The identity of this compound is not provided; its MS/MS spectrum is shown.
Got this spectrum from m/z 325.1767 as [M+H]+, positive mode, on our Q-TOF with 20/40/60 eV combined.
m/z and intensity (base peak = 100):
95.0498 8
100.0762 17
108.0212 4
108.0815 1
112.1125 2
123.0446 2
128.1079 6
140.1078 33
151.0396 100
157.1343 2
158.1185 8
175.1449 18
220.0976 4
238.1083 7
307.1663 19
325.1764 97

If [M+H]+ is correct, the neutral compound is 325.1767 - 1.0073 = 324.1694 Da.
Note: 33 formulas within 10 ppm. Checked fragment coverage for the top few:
C16H24N2O5 +2.8 ppm, 100%
C14H26F2N2O2S +3.4 ppm, 97%
C11H25ClN6O3 +5.4 ppm, 50%
C10H25N6O4P +6.0 ppm, 56%
C21H24O3 -9.6 ppm, 50%
Given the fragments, C16H24N2O5 is the most plausible formula (+2.8 ppm; RDBE 6).
Explaining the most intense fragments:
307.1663 C16H23N2O4+, loss of water (H2O)
175.1449 C8H19N2O2+, loss of C8H6O3
151.0396 C8H7O3+, loss of C8H18N2O2
140.1078 C8H14NO+, loss of C8H11NO4
100.0762 C5H10NO+, loss of C11H15NO4; methylene-morpholinium
Interpreted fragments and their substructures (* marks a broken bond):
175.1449 *NCC(C)(O)CN1CCOCC1
151.0396 *C(=O)c1ccc(OC)cc1O
140.1078 *CC(*)(C)CN1CCOCC1
100.0762 *CN1CCOCC1
Identity: 2-hydroxy-N-[2-hydroxy-2-methyl-3-(morpholin-4-yl)propyl]-4-methoxybenzamide, C16H24N2O5, structure COc1ccc(C(=O)NCC(C)(O)CN2CCOCC2)c(O)c1.
